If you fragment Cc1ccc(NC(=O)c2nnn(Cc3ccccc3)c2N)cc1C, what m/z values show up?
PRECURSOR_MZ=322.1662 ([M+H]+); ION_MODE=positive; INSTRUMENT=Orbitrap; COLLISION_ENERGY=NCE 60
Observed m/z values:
MZ = np.array([43.0177, 91.0538, 103.0538, 106.0647, 118.0647, 128.0491, 131.0852, 146.0597])
abundance = np.array([14, 100, 6, 7, 10, 12, 49, 6])
ann = ["", "C7H7+", "C8H7+", "C7H8N+", "C8H8N+", "C9H6N+", "", "C9H8NO+"]
